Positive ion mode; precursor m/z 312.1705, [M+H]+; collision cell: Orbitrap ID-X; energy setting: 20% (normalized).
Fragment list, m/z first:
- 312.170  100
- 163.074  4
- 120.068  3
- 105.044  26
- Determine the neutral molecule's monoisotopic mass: 311.1634
- Possible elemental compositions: C18H21N3O2 (-0.5 ppm), C9H23FN7O2P (-0.8 ppm), C13H24F3N3S (-3.5 ppm), C13H21F4N3O (+3.7 ppm); 13 CHNOPSFCl formulas within 5 ppm
- Provide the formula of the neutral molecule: C18H21N3O2
- Fragmentation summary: 163.074 C8H9N3O+; 105.044 C6H5N2+
- What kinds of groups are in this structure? amide, benzene ring, pyridine
- Predicted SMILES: CC(C)(C)c1ccccc1OCC(=O)NN=Cc1ccncc1
